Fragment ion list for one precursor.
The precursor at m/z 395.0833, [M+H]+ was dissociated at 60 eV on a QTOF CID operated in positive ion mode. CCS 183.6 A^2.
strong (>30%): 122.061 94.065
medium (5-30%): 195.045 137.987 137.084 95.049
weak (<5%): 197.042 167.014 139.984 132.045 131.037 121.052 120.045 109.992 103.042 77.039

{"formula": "C18H19ClN2O4S", "smiles": "COc1ccccc1N(C)S(=O)(=O)c1ccc(Cl)c(C(=O)N2CCC2)c1", "name": "3-(azetidine-1-carbonyl)-4-chloro-N-(2-methoxyphenyl)-N-methylbenzene-1-sulfonamide"}
